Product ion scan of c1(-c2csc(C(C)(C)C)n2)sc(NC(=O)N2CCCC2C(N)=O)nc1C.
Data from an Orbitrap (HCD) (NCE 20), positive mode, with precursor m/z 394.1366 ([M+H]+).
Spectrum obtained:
70.0648/62,
115.0861/1000,
280.0577/82
